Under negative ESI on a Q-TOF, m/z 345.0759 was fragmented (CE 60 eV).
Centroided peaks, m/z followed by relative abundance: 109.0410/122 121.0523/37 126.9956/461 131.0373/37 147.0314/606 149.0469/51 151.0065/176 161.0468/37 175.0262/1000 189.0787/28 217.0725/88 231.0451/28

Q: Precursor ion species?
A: [M-H]-
Q: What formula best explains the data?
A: C16H15ClN4O3
Q: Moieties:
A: amide, benzene ring, furan, aryl chloride
Q: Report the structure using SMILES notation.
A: CC(C)(Oc1ccc(Cl)cc1)C(=O)Nc1nnc(-c2ccoc2)[nH]1
Q: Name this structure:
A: 2-(4-chlorophenoxy)-N-[5-(furan-3-yl)-4H-1,2,4-triazol-3-yl]-2-methylpropanamide
